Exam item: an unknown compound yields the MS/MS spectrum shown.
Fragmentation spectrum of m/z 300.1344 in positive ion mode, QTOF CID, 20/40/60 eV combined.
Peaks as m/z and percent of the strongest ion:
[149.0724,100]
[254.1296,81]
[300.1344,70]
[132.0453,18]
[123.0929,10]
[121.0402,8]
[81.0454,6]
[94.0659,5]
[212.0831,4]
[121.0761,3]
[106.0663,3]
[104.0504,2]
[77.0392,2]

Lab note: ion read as [M+H]+, so M = 300.1344 - 1.0073 = 299.1271 Da.
Got 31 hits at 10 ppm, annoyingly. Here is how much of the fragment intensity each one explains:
C16H17N3O3 +0.4 ppm, 100%
C13H18FN3O4 -3.4 ppm, 98%
C10H18N7O2P +3.9 ppm, 100%
C9H14FN9O2 +5.6 ppm, 100%
Parsimony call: C16H17N3O3 (+0.4 ppm, RDBE 10) beats C10H18N7O2P, which covers the fragments equally but needs more heteroatom kinds.
Key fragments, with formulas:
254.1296 C15H16N3O+, loss of formic acid (or H2O + CO) (CH2O2)
212.0831 C12H10N3O+, loss of C4H8O2
149.0724 C8H9N2O+, loss of C8H9NO2
132.0453 C8H6NO+, loss of C8H12N2O2
123.0929 C7H11N2+, loss of C9H7NO3
121.0402 C6H5N2O+, loss of C10H13NO2
94.0659 C6H8N+, loss of C10H10N2O3
81.0454 C4H5N2+, loss of C12H13NO3
Q: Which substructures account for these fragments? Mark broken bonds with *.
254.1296 *Cc1cccc(NC(=O)c2cnn3c2CCCC3)c1
149.0724 *C(=O)c1cnn2c1CCCC2
123.0929 *c1cnn2c1CCCC2
94.0659 *Nc1cccc(*)c1
Conclusion: 2-(3-{4H,5H,6H,7H-pyrazolo[1,5-a]pyridine-3-amido}phenyl)acetic acid, C16H17N3O3, O=C(O)Cc1cccc(NC(=O)c2cnn3c2CCCC3)c1.
